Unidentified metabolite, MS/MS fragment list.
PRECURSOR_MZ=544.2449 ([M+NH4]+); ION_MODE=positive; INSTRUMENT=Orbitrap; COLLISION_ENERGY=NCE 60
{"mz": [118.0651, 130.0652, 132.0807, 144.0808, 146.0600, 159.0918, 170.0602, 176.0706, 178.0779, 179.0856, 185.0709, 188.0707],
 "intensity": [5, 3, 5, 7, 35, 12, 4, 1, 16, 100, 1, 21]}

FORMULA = C31H30N2O6
CLASS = Benzenoids > Fluorenes
NAME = Fmoc-D-Trp(Boc)-OH
SMILES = CC(C)(C)OC(=O)n1cc(CC(NC(=O)OCC2c3ccccc3-c3ccccc32)C(=O)O)c2ccccc21
